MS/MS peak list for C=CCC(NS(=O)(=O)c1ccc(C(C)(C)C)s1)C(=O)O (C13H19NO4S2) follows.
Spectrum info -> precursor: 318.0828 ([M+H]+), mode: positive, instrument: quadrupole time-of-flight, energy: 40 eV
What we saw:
84.0596 → 67
91.0555 → 58
97.0301 → 35 [C5H5O2+]
142.0489 → 18
162.1050 → 100
166.0653 → 19
206.1240 → 8
Collision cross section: 180.6
